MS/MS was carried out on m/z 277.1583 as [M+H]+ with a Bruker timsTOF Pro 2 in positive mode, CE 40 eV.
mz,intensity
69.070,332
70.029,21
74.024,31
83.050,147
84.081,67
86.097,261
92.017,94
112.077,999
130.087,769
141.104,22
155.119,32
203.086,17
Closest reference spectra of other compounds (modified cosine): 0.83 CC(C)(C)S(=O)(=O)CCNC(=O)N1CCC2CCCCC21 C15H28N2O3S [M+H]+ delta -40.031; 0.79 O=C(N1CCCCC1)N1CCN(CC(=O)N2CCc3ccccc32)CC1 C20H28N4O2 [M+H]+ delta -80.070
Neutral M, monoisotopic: 276.1508
Candidate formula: C12H24N2O3S
Q: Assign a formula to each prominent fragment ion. 112.077 C6H10NO+; 92.017 C2H6NOS+; 86.097 C5H12N+; 83.050 C5H7O+; 69.070 C5H9+
SMILES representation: CC1CCN(C(=O)NCCS(=O)(=O)C(C)(C)C)C1
